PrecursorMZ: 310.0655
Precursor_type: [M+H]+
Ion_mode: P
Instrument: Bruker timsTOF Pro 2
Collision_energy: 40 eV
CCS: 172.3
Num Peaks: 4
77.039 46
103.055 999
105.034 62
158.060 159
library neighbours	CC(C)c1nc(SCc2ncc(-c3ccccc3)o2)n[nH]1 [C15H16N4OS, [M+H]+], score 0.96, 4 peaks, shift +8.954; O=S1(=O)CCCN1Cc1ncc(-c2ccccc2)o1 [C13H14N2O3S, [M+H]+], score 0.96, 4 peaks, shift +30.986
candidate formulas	C12H14ClF2NO4 (+0.9 ppm), C16H11N3O2S (+3.3 ppm), C7H18Cl2FN5OS (-3.5 ppm), C8H16ClN7S2 (-4.8 ppm), C10H19ClF3NS2 (-5.6 ppm); 66 CHNOPSFCl formulas within 10 ppm
formula	C16H11N3O2S
diagnostic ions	77.039 = phenyl
smiles	O=c1c2sccc2ncn1Cc1ncc(-c2ccccc2)o1
